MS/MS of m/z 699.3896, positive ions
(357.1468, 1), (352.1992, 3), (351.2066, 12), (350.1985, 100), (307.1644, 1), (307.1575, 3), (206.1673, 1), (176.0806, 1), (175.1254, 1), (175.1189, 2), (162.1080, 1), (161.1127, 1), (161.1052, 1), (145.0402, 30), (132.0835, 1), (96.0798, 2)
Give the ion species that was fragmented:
[2M+H]+
Monoisotopic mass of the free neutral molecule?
349.1903
So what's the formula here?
C20H23N5O
Fragment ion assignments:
350.1985 C20H24N5O+, 307.1575 C18H19N4O+, 145.0402 C8H5N2O+
SMILES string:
CN(CC1CCN(C)C1c1cccnc1)C(=O)c1ccc2[nH]cnc2c1
Instrument:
Bruker timsTOF Pro 2
Which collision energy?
20/40/60 eV combined
CCS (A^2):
254.9
